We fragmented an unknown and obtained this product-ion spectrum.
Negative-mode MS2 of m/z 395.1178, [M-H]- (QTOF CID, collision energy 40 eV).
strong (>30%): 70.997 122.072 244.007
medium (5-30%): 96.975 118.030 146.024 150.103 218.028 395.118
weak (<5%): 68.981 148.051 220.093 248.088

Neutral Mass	396.1256
Formula	C20H20N4O3S
Smiles	CCn1nc(NC(=O)Cc2csc(-c3ccc4c(c3)OCO4)n2)cc1C1CC1
Name	2-[2-(1,3-dioxaindan-5-yl)-1,3-thiazol-4-yl]-N-(5-cyclopropyl-1-ethyl-1H-pyrazol-3-yl)acetamide
